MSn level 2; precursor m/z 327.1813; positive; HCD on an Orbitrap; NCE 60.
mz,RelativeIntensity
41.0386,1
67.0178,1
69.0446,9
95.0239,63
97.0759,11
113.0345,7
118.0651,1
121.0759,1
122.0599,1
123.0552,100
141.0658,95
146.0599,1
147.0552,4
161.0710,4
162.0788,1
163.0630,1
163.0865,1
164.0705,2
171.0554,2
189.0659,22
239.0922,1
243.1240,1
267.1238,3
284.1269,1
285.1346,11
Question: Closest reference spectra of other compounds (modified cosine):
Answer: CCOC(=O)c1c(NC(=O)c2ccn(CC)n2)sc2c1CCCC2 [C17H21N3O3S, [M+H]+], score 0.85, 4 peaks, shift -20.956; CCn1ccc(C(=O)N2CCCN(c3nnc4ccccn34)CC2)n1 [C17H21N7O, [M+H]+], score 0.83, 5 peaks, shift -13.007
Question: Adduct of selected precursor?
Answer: [M+H]+
Question: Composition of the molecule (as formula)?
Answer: C18H22N4O2
Question: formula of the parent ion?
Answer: C18H23N4O2+
Question: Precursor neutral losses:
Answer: C3H6 (propene) to 285.1346
Question: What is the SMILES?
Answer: CCCN1C(=O)CCc2cc(NC(=O)c3ccn(CC)n3)ccc21
Question: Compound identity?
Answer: 1-ETHYL-N-(2-OXO-1-PROPYL-1,2,3,4-TETRAHYDROQUINOLIN-6-YL)-1H-PYRAZOLE-3-CARBOXAMIDE
